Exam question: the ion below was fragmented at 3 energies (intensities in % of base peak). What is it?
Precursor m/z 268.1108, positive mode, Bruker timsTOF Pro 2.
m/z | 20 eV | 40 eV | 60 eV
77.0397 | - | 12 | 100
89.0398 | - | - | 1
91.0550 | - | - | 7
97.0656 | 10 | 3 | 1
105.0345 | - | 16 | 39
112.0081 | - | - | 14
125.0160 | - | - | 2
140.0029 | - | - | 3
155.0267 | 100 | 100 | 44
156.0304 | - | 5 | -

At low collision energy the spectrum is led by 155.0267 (C8H8ClO+); at high energy, 77.0397 (C6H5+) takes over.
Question: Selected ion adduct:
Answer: [M+H]+
Question: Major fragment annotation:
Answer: 155.0267 C8H8ClO+; 112.0081 C6H5Cl+; 105.0345 C7H5O+; 77.0397 C6H5+
Question: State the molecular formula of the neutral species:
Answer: C14H18ClNO2
Question: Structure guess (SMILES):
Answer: COc1ccc(CNC(=O)C2CC2(C)C)cc1Cl
